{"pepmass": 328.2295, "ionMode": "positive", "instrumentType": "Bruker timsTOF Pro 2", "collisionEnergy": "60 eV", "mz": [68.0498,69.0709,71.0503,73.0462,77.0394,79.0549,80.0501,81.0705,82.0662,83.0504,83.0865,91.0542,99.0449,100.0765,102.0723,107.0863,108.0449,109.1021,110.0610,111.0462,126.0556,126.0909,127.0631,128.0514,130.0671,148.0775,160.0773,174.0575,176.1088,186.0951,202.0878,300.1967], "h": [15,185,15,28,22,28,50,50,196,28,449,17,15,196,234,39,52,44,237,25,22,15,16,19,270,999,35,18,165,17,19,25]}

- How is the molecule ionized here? [M+H]+
- Candidate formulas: C16H27F2N5 (-3.8 ppm), C18H30FNO3 (+3.8 ppm), C16H32F3NS (+4.5 ppm), C15H32ClF2N3 (-9.3 ppm); 15 CHNOPSFCl formulas within 10 ppm
- What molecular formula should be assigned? C18H30FNO3
- Write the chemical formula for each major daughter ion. 148.0775 C6H11FNO2+; 130.0671 C6H9FNO+; 83.0865 C6H11+
- Structure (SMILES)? CC1(C)CC(C)CC(C(=O)N2CCC(C(F)C(=O)OCC)C2)C1
